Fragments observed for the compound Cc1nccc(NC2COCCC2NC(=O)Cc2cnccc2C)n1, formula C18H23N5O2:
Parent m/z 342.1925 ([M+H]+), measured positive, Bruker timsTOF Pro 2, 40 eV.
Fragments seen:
{134.0607, 100}; {209.1409, 70}; {192.1138, 53}; {110.0719, 27}; {235.1199, 25}; {106.0661, 25}; {162.1035, 16}; {164.0826, 15}; {324.1829, 14}; {83.0501, 13}; {122.0719, 13}; {168.1139, 10}
CCS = 176.2
